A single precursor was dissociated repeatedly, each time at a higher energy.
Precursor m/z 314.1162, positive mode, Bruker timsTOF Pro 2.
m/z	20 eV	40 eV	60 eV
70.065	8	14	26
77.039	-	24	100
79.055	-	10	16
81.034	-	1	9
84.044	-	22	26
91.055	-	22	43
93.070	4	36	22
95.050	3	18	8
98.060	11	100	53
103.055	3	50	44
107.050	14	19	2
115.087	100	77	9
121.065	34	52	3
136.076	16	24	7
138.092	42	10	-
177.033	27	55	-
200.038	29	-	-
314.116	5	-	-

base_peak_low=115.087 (C5H11N2O+); base_peak_high=77.039 (C6H5+)
- What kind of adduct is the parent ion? [M+H]+
- Main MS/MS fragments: 200.038 C8H10NO3S+; 138.092 C8H12NO+; 136.076 C8H10NO+; 121.065 C8H9O+; 115.087 C5H11N2O+; 107.050 C7H7O+; 103.055 C8H7+; 98.060 C5H8NO+
- Which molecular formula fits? C13H19N3O4S
- Inferred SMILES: O=S(=O)(NCC1CCC(=O)N1)N1CCCC1c1ccco1
